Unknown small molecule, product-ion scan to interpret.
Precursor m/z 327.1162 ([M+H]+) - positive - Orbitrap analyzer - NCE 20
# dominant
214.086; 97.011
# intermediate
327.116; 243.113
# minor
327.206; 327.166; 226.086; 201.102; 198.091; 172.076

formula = C18H18N2O2S
smiles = C(Cc1conc1-c1ccc(C)cc1)C(=O)NCc1cccs1
name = 3-[3-(4-METHYLPHENYL)-1,2-OXAZOL-4-YL]-N-[(THIOPHEN-2-YL)METHYL]PROPANAMIDE
